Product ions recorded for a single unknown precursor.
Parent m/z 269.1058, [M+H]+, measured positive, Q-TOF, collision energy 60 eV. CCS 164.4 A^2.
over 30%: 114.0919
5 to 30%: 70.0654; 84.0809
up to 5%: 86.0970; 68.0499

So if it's [M+H]+, the molecule itself is 269.1058 - 1.0073 = 268.0985 Da.
Elemental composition C13H17ClN2O2 (+2.5 ppm, RDBE 6), picked from 23 formulas within 10 ppm.
Main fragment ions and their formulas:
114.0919 C6H12NO+, loss of C7H6ClNO
86.0970 C5H12N+, loss of C8H6ClNO2
84.0809 C5H10N+, loss of C8H8ClNO2
70.0654 C4H8N+, loss of C9H10ClNO2
All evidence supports C13H17ClN2O2 with the connectivity CC(C(=O)Nc1cccc(Cl)c1)N1CCOCC1.
